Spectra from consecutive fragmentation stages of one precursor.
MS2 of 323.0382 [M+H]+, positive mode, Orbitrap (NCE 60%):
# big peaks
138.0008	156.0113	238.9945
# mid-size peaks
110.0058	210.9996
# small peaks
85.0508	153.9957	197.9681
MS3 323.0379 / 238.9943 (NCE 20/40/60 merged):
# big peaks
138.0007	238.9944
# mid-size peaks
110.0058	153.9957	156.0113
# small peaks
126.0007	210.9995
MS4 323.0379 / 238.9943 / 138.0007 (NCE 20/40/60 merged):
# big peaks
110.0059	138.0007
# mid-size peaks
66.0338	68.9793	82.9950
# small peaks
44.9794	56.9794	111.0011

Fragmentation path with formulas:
C11H11N6O2S2+, minus C2H4N4 gives C9H7N2O2S2+
State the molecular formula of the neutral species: C11H10N6O2S2. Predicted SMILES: Cn1c(SCC(=O)Nc2ncn[nH]2)nc2ccsc2c1=O.
